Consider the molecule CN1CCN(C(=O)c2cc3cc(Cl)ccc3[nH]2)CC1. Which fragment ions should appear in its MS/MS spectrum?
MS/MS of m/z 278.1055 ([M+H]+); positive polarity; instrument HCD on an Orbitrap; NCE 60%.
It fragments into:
44.0496 3 <C2H6N+>
58.0652 22 <C3H8N+>
99.0918 6 <C5H11N2+>
101.1074 100 <C5H13N2+>
122.9998 17
133.0525 4
150.0108 11 <C8H5ClN+>
168.0215 9
178.0059 51 <C9H5ClNO+>
